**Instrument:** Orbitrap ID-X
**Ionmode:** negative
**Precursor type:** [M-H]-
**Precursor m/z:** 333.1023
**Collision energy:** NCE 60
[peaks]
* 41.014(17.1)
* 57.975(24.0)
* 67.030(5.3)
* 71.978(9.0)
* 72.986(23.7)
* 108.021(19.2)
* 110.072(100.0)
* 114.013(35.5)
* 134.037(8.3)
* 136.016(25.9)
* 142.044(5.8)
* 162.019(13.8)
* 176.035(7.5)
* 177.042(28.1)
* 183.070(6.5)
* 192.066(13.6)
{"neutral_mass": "334.1100", "formula": "C15H18N4O3S", "smiles": "COc1ccc(C(=O)N2CCN(c3nnc(C)s3)CC2)c(O)c1", "name": "5-methoxy-2-[4-(5-methyl-1,3,4-thiadiazol-2-yl)piperazine-1-carbonyl]phenol"}
